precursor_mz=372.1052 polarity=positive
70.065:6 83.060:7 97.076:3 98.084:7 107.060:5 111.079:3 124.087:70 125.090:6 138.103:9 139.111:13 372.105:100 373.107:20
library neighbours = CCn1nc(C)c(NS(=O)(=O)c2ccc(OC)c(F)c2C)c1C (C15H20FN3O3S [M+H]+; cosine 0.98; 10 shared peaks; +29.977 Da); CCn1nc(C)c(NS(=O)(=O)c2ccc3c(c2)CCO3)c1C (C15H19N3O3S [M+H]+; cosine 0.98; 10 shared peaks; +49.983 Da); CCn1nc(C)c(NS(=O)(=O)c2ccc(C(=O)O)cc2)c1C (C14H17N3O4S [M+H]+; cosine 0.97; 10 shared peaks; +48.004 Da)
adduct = [M+H]+
formula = C15H21N3O4S2
precursor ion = C15H22N3O4S2+
groups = sulfone, sulfonamide, benzene ring, pyrazole
smiles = CCn1nc(C)c(NS(=O)(=O)c2cc(S(C)(=O)=O)ccc2C)c1C
instrument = Bruker timsTOF Pro 2
collision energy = 20/40/60 eV combined
ccs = 175.0
